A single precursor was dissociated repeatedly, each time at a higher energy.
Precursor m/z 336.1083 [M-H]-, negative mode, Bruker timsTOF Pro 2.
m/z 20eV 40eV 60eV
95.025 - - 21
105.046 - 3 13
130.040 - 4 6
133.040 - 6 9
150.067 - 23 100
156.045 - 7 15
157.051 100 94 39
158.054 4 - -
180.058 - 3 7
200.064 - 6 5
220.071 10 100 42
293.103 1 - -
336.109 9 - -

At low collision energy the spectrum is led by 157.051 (C8H5N4-); at high energy, 150.067 (C7H8N3O-) takes over.
formula: C15H14F3N5O
name: 3-{1H-pyrrolo[3,2-c]pyridin-4-yl}-5-[1-(2,2,2-trifluoroethyl)pyrrolidin-3-yl]-1,2,4-oxadiazole
smiles: FC(F)(F)CN1CCC(c2nc(-c3nccc4[nH]ccc34)no2)C1
